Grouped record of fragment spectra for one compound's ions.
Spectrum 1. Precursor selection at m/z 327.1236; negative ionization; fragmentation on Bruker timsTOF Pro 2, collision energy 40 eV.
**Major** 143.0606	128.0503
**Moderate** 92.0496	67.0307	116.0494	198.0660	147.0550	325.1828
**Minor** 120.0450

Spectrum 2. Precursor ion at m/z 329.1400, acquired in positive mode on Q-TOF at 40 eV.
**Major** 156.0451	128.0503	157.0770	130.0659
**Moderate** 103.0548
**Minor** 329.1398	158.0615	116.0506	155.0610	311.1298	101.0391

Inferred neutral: 328.1309 from 327.1236 as [M-H]-; 328.1327 from 329.1400 as [M+H]+
{"formula": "C20H16N4O", "fragments": "from the [M+H]+ precursor, 158.0615 C10H8NO+; 157.0770 C10H9N2+; 156.0451 C10H6NO+; 130.0659 C9H8N+; 128.0503 C9H6N+", "name": "N-{[2-(1H-imidazol-1-yl)phenyl]methyl}quinoline-5-carboxamide", "smiles": "O=C(NCc1ccccc1-n1ccnc1)c1cccc2ncccc12"}
